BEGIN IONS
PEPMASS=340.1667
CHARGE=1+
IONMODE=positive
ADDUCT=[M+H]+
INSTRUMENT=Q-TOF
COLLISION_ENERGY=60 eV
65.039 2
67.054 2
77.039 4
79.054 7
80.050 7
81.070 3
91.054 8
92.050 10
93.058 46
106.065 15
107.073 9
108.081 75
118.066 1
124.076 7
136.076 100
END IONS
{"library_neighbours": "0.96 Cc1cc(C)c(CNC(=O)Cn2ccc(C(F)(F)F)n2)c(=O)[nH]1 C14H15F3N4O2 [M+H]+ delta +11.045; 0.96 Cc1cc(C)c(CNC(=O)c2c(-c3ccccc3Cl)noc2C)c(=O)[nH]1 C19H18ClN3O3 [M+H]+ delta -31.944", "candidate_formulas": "C16H28ClF2NS (-1.4 ppm), C18H26ClNO3 (-2.1 ppm), C19H21N3O3 (+3.3 ppm), C16H22F5NO (-8.1 ppm), C24H21NO (-8.5 ppm); 44 CHNOPSFCl formulas within 10 ppm", "formula": "C19H21N3O3", "precursor_ion": "C19H22N3O3+", "fragments": "136.076 C8H10NO+, 108.081 C7H10N+, 93.058 C6H7N+", "groups": "amide; lactam; benzene ring; pyridine", "smiles": "Cc1cc(C)c(CNC(=O)C2CC(=O)N(c3ccccc3)C2)c(=O)[nH]1", "name": "N-[(4,6-dimethyl-2-oxo-1,2-dihydropyridin-3-yl)methyl]-5-oxo-1-phenylpyrrolidine-3-carboxamide"}
